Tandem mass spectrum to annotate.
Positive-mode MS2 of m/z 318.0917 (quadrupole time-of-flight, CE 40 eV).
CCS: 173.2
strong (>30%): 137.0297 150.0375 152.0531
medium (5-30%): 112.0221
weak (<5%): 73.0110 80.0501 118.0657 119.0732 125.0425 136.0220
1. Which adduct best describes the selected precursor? [M+H]+
2. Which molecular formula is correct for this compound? C15H15N3O3S
3. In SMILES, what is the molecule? Cc1cnc(C(NC(=O)c2cccc(C(=O)O)n2)C2CC2)s1
